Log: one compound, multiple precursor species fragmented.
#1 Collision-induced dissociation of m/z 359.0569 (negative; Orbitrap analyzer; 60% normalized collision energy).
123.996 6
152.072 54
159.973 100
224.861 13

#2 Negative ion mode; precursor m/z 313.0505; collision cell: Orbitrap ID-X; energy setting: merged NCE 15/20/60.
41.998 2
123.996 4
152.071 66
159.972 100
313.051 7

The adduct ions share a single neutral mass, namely 314.0587 from 359.0569 as [M+HCOO]-, 314.0578 from 313.0505 as [M-H]-.
Q: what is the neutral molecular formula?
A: C14H16Cl2N2O2
Q: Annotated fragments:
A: from the [M-H]- precursor, 159.972 C6H4Cl2N-, 152.071 C8H10NO2-, 123.996 C6H3ClN-
Q: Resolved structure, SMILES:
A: NC(=O)C1CCCCC1C(=O)Nc1ccc(Cl)c(Cl)c1
Q: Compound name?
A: Lu AF21934
